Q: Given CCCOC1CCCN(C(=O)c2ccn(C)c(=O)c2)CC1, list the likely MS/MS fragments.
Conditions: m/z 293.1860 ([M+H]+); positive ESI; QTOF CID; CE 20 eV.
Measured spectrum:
136.040 = 19% = C7H6NO2+ | 165.066 = 6% = C8H9N2O2+ | 177.066 = 64% = C9H9N2O2+ | 233.129 = 100% = C13H17N2O2+ | 293.187 = 38% = C16H25N2O3+
